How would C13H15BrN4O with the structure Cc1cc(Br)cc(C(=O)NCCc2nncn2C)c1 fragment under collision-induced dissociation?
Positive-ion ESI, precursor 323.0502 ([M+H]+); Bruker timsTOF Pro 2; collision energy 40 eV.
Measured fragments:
1) x=110.072 | abundance=100.0 | annotation=C5H8N3+
2) x=196.960 | abundance=53.6 | annotation=C8H6BrO+
3) x=168.965 | abundance=29.7 | annotation=C7H6Br+
4) x=90.048 | abundance=3.3 | annotation=C7H6+
Ion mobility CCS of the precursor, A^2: 172.0
